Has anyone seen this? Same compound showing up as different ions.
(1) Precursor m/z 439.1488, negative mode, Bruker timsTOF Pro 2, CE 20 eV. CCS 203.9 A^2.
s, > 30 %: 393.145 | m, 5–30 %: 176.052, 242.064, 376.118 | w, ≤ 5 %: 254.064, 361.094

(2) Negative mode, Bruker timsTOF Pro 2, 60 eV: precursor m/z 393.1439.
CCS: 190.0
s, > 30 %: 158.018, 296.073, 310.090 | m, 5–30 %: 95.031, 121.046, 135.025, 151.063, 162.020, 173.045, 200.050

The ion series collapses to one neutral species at 394.1506 from 439.1488 as [M+HCOO]-; 394.1512 from 393.1439 as [M-H]-.
FORMULA	C20H21F3N2O3
FRAGMENTS	from the [M+HCOO]- precursor, 393.145 C20H20F3N2O3-; 376.118 C20H17F3NO3-; 242.064 C11H10F2NO3-; 176.052 C10H7FNO-
SMILES	COc1cc(CN(C)C(=O)NC2CC2c2ccc(F)cc2)ccc1OC(F)F
NAME	1-{[4-(difluoromethoxy)-3-methoxyphenyl]methyl}-3-[(1R,2S)-2-(4-fluorophenyl)cyclopropyl]-1-methylurea
